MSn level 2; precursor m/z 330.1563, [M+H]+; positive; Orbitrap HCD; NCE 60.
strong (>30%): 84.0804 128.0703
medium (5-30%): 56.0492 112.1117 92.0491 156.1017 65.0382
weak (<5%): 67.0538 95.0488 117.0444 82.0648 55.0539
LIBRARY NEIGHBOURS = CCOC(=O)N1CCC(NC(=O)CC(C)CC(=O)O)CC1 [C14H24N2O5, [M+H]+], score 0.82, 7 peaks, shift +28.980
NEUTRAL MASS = 329.1488
CANDIDATE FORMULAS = C16H19N5O3 (+0.7 ppm), C13H28FNO3S2 (-1.3 ppm), C11H19F4N5O2 (+4.7 ppm); 21 CHNOPSFCl formulas within 5 ppm
FORMULA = C16H19N5O3
SMILES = c1(C(=O)N2CCCC(C(=O)OCC)C2)nnn(-c2ccccc2)n1
